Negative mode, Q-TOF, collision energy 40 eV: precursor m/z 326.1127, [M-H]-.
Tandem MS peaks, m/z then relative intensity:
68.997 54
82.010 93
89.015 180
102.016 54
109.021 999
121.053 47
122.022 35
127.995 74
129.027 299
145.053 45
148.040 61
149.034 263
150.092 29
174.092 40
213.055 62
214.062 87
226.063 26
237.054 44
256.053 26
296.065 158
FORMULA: C15H16F3N3O2
GROUPS: amide; benzene ring; pyrazole; trifluoromethyl
SMILES: CCOc1cc(NC(=O)c2cnn(CC(F)(F)F)c2)ccc1C
NAME: N-(3-ethoxy-4-methylphenyl)-1-(2,2,2-trifluoroethyl)-1H-pyrazole-4-carboxamide
